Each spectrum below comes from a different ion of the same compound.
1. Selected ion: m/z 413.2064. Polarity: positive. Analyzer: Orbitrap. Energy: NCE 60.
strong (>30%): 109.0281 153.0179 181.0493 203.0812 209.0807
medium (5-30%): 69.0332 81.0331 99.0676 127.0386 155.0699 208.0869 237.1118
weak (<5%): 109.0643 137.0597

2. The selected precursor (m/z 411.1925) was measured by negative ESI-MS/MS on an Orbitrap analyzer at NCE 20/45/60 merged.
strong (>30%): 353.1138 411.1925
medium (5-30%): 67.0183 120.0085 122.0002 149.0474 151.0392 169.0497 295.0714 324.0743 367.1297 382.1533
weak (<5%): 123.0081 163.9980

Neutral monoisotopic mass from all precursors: 412.1991 from 413.2064 as [M+H]+, 412.1998 from 411.1925 as [M-H]-.
FORMULA: C23H28N2O5
FRAGMENTS: from the [M+H]+ precursor, 237.1118 C13H17O4+; 209.0807 C11H13O4+; 203.0812 C11H11N2O2+; 69.0332 C4H5O+
SMILES: C1CCN(c2cccc(NC(=O)c3cc(OCC)c(OCC)c(OCC)c3)c2)C1=O
